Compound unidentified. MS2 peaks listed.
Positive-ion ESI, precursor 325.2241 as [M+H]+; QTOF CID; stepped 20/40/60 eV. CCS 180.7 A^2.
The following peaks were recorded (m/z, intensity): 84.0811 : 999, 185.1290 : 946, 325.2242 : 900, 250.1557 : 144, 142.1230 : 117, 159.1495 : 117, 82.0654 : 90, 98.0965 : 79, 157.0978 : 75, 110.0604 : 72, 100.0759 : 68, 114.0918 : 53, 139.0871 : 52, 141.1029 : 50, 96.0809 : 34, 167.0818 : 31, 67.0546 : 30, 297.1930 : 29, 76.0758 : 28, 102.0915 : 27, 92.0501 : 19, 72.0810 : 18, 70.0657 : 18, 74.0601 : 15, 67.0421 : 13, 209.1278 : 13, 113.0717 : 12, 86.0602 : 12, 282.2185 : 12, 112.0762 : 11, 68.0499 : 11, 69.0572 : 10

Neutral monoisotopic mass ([M+H]+): 325.2241 - 1.0073 = 324.2168 Da
Candidate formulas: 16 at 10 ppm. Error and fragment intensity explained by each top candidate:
C9H28N10OS 0.0 ppm, 94%
C16H28N4O3 +2.1 ppm, 100%
C10H29N8O2P +5.3 ppm, 95%
C9H25FN10O2 +6.9 ppm, 94%
C14H27F3N4O +9.6 ppm, 61%
Best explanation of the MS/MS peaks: C16H28N4O3 (+2.1 ppm, RDBE 5).
MS2 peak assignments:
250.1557 C13H20N3O2+, loss of C3H9NO
185.1290 C9H17N2O2+, loss of C7H12N2O
159.1495 C8H19N2O+, loss of C8H10N2O2
142.1230 C8H16NO+, loss of C8H13N3O2
84.0811 C5H10N+, loss of C11H19N3O3
Correct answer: Cc1noc(C(C)C)c1NC(=O)N1CCC(N(C)CCO)C1C with formula C16H28N4O3
